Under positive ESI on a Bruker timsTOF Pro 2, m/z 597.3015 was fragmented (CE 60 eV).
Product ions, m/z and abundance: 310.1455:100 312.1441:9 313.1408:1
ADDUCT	[2M+Na]+
FORMULA	C14H25NO3S
FRAGMENTS	310.1455 C14H25NNaO3S+
